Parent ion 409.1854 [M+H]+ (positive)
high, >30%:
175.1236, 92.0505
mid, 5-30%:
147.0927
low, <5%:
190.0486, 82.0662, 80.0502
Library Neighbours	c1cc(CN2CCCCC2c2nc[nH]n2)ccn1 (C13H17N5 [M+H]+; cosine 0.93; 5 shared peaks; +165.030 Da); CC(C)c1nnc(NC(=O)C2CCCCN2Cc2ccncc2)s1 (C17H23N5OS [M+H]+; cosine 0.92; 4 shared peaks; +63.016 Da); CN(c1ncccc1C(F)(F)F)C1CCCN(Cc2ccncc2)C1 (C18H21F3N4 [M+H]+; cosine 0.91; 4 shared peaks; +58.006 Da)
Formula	C20H23F3N4O2
Name	1-[(pyridin-4-yl)methyl]-N-{[2-(2,2,2-trifluoroethoxy)pyridin-3-yl]methyl}piperidine-2-carboxamide
Smiles	O=C(NCc1cccnc1OCC(F)(F)F)C1CCCCN1Cc1ccncc1
Instrument	Bruker timsTOF Pro 2
Collision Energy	60 eV
Ccs	191.2
